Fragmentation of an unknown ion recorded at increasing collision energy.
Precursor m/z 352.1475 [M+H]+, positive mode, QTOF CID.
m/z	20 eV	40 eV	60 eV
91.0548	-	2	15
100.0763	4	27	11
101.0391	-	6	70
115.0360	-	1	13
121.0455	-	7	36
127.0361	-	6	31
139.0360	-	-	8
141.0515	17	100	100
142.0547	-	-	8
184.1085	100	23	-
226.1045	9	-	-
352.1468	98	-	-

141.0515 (C8H7F2+) becomes the base peak at high energy, while 184.1085 (C8H14N3O2+) holds that role at low energy.
{"formula": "C17H19F2N3O3", "smiles": "Cc1noc(C2CN(C(=O)CCc3cccc(F)c3F)CC(C)O2)n1"}
